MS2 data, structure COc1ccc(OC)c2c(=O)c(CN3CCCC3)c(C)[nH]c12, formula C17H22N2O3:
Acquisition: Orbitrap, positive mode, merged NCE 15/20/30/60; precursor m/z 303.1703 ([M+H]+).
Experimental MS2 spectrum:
M/Z, norm. int.
232.0967, 999
216.0654, 276
217.0732, 228
200.0704, 147
189.0783, 90
202.0499, 76
188.0705, 57
303.1712, 36
134.0599, 31
